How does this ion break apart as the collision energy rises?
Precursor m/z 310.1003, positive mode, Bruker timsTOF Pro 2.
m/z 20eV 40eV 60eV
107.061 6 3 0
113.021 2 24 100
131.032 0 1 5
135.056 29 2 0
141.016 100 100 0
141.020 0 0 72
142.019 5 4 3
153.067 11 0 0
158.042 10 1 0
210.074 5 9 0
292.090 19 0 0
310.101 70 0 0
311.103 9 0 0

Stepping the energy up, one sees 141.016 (C7H3F2O+) lose its lead to 113.021 (C6H3F2+).
1. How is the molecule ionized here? [M+H]+
2. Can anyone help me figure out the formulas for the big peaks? 292.090 C14H12F2N3O2+; 141.020 C9H3NO+; 141.016 C7H3F2O+; 113.021 C6H3F2+
3. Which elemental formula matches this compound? C14H13F2N3O3
4. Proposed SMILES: C1OCC(Oc2cn[nH]c2)C1NC(=O)c1ccc(F)c(F)c1
